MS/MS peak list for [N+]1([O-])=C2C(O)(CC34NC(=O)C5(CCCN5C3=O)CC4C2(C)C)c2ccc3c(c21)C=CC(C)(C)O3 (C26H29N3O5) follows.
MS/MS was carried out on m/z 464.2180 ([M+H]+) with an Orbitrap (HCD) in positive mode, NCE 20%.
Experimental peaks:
peak_list = [(464.2180, 1000), (419.1967, 509), (436.2230, 405), (446.2074, 214), (217.1336, 166), (176.1070, 163), (408.2293, 111), (245.1281, 68), (378.1441, 60), (401.1852, 59), (447.2137, 57), (418.2137, 49)]
